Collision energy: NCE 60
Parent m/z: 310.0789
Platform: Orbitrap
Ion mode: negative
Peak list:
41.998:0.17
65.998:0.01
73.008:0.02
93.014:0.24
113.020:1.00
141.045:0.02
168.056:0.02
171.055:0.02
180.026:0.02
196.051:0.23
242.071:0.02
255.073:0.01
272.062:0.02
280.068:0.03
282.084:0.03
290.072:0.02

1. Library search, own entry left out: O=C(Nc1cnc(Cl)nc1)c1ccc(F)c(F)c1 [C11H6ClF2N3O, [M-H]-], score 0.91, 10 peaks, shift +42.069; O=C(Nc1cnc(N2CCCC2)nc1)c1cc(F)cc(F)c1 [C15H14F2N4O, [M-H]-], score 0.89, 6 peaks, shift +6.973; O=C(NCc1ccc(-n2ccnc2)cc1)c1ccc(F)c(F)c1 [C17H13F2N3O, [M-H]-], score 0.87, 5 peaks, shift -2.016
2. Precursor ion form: [M-H]-
3. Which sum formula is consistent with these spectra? C17H11F2N3O
4. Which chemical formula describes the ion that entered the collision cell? C17H10F2N3O-
5. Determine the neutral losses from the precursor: CO (carbon monoxide) to 282.084
6. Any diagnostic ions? 41.998 = cyanate
7. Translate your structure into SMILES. O=C(Nc1cnc(-c2ccccc2)nc1)c1ccc(F)c(F)c1
